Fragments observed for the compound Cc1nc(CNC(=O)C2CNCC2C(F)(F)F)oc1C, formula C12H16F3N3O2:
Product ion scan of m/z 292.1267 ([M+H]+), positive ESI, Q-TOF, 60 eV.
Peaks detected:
above 30% of base peak:
89.0203; 98.0405; 109.0264; 110.0604; 138.0527
5-30%:
91.0359; 116.0313; 118.0468; 137.0215
below 5%:
68.0504; 69.0341; 82.0661; 136.0374; 166.0483
CCS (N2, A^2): 161.9
